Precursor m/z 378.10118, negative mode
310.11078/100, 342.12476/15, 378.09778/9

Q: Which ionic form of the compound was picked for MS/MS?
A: [M+Cl]-
Q: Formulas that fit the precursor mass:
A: C13H27ClNO5P (+0.7 ppm), C21H17N3O2 (-0.9 ppm), C16H17F4N3O (+2.9 ppm); 31 CHNOPSFCl formulas within 5 ppm
Q: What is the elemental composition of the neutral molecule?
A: C21H17N3O2
Q: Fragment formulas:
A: 342.12476 C21H16N3O2-
Q: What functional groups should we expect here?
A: aniline nitrogen, benzene ring, imidazole
Q: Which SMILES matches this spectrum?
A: c1cc(NCc2ccc3c(c2)OCO3)cc(-c2nc3ccccc3[nH]2)c1
Q: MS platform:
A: Orbitrap ID-X
Q: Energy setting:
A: 15% (normalized)
